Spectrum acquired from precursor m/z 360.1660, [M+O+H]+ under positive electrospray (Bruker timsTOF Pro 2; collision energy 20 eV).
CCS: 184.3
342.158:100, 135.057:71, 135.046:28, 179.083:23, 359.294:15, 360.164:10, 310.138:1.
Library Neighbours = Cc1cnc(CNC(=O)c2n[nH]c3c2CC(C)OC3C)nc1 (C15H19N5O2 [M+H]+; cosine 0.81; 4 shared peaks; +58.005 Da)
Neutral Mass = 343.1644
Formula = C17H21N5O3
Fragments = 342.158 C17H20N5O3+, 179.083 C9H11N2O2+, 135.046 C8H7O2+
Smiles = n1nc2n(c1CC)CCN(CC(=O)NCc1ccc3c(c1)OCO3)C2
